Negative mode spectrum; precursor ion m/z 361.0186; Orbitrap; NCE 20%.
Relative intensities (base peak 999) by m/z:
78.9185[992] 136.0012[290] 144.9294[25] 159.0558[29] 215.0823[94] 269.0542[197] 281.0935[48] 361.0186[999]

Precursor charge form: [M-H]-
Formula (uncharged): C16H15BrN2O3
Candidate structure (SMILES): O=C(Nc1cccc(N2CCCCC2=O)c1)c1ccc(Br)o1
